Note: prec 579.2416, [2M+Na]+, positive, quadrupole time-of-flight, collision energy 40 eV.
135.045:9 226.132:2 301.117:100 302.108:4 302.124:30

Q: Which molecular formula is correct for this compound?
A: C14H18N2O4
Q: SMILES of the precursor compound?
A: CN(Cc1ccc2c(c1)OCO2)C(=O)C1CC(O)CN1
